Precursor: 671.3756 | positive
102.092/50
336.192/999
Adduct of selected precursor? [2M+H]+. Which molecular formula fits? C17H25N3O4. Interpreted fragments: 336.192 C17H26N3O4+, 102.092 C5H12NO+. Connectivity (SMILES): CN(C)C(=O)COc1cccc(CNC(=O)N2CCC(C)(O)C2)c1. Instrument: Bruker timsTOF Pro 2. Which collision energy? 20 eV. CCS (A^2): 248.8.
